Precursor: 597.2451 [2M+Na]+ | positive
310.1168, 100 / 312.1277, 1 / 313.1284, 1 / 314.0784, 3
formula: C15H17N3O3
fragments: 310.1168 C15H17N3NaO3+
instrument: Bruker timsTOF Pro 2
collision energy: 40 eV
ccs: 230.9
